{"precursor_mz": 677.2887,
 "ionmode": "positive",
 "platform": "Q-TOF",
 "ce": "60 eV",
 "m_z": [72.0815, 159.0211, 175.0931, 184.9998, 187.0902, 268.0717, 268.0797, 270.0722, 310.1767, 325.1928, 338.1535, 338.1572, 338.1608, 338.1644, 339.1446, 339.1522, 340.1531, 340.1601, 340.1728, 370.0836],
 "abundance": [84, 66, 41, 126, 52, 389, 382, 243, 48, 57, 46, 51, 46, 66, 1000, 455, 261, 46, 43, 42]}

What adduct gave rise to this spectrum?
[2M+H]+
MolecularFormula:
C15H22N4O3S
Determine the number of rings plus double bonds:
7
What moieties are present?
amide, tertiary amine, sulfonamide, pyridine, piperidine, pyrrolidine
What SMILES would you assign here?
NS(=O)(=O)c1cc(C(=O)N2CCCC(N3CCCC3)C2)ccn1
